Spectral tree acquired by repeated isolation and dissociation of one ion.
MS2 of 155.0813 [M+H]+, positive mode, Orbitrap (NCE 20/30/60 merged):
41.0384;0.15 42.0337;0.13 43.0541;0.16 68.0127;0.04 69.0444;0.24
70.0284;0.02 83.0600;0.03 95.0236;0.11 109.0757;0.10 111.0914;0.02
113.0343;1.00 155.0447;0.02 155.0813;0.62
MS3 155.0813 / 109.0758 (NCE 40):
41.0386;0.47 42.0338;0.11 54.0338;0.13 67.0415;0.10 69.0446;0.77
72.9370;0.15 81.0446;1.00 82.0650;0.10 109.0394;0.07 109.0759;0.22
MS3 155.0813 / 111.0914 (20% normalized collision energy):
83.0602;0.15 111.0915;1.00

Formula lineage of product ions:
C7H11N2O2+, minus CH2O2 gives C6H9N2+
C7H11N2O2+, minus CO2 gives C6H11N2+
1. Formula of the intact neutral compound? C7H10N2O2
2. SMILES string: CCCn1cc(C(=O)O)cn1
